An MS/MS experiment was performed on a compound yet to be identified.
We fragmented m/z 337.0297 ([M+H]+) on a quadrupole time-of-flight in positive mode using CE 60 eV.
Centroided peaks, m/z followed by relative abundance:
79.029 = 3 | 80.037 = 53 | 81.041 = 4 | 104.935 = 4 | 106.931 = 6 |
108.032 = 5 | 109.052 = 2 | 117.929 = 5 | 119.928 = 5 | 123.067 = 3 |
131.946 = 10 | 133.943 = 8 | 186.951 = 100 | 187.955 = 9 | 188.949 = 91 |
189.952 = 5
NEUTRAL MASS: 336.0222
FORMULA: C13H13BrN4O2
RDBE: 9
GROUPS: amide, pyridine, pyrazole, aryl bromide
SMILES: Cc1cnc2c(c1)N(C(=O)c1nn(C)cc1Br)CCO2
